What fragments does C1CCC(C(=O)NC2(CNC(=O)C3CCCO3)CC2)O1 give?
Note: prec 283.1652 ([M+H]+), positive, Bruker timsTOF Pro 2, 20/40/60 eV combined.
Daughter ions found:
strong (>30%): 185.129
medium (5-30%): 71.050 167.119 283.166
weak (<5%): 70.066 87.093 149.108 195.113 255.171 265.155
Ion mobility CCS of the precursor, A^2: 166.3
